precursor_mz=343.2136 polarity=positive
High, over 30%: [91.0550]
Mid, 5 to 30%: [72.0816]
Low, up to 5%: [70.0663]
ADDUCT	[M+H]+
NEUTRAL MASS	342.2056
FORMULA	C19H26N4O2
RDBE	9
SMILES	CN(Cc1noc(C(C)(C)C)n1)C1CCN(Cc2ccccc2)C1=O
INSTRUMENT	Bruker timsTOF Pro 2
COLLISION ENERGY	60 eV
CCS	185.4
